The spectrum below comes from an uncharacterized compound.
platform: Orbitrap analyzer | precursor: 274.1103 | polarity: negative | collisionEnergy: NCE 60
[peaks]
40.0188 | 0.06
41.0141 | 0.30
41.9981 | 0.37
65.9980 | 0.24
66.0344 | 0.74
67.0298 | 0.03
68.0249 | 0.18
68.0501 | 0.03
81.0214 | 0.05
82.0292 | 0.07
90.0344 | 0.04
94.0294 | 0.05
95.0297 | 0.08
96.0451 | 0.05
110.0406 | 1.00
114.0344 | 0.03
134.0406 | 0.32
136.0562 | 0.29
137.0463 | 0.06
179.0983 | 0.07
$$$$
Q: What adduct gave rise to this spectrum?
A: [M-H]-
Q: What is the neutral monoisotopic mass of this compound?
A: 275.1182
Q: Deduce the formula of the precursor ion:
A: C13H13FN5O-
Q: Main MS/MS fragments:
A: 136.0562 C8H7FN-; 134.0406 C8H5FN-; 110.0406 C6H5FN-; 95.0297 C6H4F-; 82.0292 C4H4NO-; 68.0249 C2H2N3-; 66.0344 C4H4N-; 41.9981 CNO-
Q: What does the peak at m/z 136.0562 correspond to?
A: C8H7FN-
Q: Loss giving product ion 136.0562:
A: C5H6N4O
Q: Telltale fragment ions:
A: 41.9981 = cyanate
Q: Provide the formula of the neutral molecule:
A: C13H14FN5O
Q: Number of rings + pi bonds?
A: 9
Q: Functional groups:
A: amide; aniline nitrogen; benzene ring; piperazine; aryl fluoride
Q: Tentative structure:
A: O=C(c1cn[nH]n1)N1CCN(c2ccc(F)cc2)CC1
Q: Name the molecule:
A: 1-(4-fluorophenyl)-4-(1H-1,2,3-triazole-4-carbonyl)piperazine
